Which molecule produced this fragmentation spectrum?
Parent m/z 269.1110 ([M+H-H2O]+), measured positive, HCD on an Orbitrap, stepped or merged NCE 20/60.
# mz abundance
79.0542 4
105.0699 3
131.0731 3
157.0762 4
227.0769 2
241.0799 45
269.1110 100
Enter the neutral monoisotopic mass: 286.1140. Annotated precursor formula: C16H17N2S+. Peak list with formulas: 241.0799 C14H13N2S+, 79.0542 C6H7+. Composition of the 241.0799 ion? C14H13N2S+. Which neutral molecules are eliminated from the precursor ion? C2H4 (ethylene) to 241.0799. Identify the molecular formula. C16H18N2OS. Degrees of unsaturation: 9. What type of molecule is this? Carbonyl compounds. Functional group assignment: ketone; benzene ring; thiazole. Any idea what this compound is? pifithrin. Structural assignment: Cc1ccc(C(=O)Cn2c3c(sc2=N)CCCC3)cc1.
